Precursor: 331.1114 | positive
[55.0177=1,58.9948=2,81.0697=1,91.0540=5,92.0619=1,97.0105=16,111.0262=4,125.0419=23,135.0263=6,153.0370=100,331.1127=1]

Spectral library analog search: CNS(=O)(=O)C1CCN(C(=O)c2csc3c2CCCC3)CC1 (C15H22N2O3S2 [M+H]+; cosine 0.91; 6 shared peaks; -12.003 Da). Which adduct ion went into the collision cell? [M+H-H2O]+. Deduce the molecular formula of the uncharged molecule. C17H20N2O4S. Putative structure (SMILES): CCc1c(C(=O)NNC(=O)C2C3C=CC(C3)C2C(=O)O)csc1C. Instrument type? Orbitrap ID-X. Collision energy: NCE 15/20/60 merged.
